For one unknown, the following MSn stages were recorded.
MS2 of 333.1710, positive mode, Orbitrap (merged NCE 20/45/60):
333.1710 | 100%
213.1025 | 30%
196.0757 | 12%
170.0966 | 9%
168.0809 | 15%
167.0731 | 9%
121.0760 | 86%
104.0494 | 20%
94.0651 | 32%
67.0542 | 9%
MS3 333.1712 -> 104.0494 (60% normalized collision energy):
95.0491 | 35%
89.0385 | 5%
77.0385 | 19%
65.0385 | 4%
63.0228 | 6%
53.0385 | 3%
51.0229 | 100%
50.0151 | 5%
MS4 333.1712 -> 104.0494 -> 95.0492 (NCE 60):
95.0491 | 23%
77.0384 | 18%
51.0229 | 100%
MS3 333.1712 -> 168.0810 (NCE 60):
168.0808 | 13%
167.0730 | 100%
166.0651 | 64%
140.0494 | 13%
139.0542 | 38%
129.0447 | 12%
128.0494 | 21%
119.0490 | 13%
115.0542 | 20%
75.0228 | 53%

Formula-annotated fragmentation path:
C20H21N4O+ -(C13H15N3O)-> C7H6N+
C20H21N4O+ -(C8H11N3O)-> C12H10N+
Adduct: [M+H]+
Formula: C20H20N4O
Smiles: O=C(NC1CCc2nc[nH]c2C1)c1cc(C2CC2)nc2ccccc12
